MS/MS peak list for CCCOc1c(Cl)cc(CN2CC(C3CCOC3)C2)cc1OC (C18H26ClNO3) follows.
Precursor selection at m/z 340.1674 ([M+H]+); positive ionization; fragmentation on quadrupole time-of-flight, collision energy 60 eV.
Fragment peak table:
High	128.003, 155.999, 171.022
Mid	77.039, 91.055, 92.027, 118.066, 119.050, 121.030
